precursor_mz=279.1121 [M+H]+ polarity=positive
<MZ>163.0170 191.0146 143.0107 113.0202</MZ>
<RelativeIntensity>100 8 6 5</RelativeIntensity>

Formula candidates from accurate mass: C9H18N4O4S (-0.2 ppm), C12H14F4N2O (+2.1 ppm), C7H15FN8OS (-9.1 ppm); 28 CHNOPSFCl formulas within 10 ppm. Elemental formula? C12H14F4N2O. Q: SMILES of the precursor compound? CC(CN)N(C)C(=O)c1cc(F)cc(C(F)(F)F)c1. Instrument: Bruker timsTOF Pro 2. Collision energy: 60 eV. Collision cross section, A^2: 163.8.
